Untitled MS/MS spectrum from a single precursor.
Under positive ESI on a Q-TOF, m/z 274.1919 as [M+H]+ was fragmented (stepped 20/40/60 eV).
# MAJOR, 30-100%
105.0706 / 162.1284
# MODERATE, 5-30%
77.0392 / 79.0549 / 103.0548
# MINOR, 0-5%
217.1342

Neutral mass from [M+H]+: 274.1919 - 1.0073 = 273.1846 Da.
6 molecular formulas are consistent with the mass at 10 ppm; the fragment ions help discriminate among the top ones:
C16H23N3O +1.9 ppm, 100%
C14H28NO2P -4.2 ppm, 5%
C9H20FN9 +7.5 ppm, 96%
Fragment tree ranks C16H23N3O first (+1.9 ppm, RDBE 7).
Product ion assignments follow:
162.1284 C11H16N+, loss of C5H8N2O
105.0706 C8H9+, loss of C8H15N3O
103.0548 C8H7+, loss of C8H17N3O
79.0549 C6H7+, loss of C10H17N3O
77.0392 C6H5+, loss of C10H19N3O; phenyl
ID: CCN(Cc1nnc(C(C)C)o1)Cc1ccccc1C  FORMULA: C16H23N3O
